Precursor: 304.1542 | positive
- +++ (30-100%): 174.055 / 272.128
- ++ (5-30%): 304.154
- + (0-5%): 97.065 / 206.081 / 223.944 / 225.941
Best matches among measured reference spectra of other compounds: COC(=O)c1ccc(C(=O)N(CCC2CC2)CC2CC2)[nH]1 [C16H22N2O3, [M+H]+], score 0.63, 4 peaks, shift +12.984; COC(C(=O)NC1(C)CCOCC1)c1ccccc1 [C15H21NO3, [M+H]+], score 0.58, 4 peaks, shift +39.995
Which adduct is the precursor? [M+H]+
Candidate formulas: C17H21NO4 (-0.4 ppm), C11H22N5O3P (+3.0 ppm), C10H18FN7O3 (+4.6 ppm); 14 CHNOPSFCl formulas within 5 ppm
Molecular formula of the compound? C17H21NO4
Can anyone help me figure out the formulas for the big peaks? 272.128 C16H18NO3+; 206.081 C11H12NO3+; 174.055 C10H8NO2+; 97.065 C6H9O+
Proposed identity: 3-(methoxymethyl)-N-(4-methyloxan-4-yl)-1-benzofuran-2-carboxamide
Structure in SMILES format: COCc1c(C(=O)NC2(C)CCOCC2)oc2ccccc12
Which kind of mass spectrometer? Orbitrap ID-X
CE: NCE 15
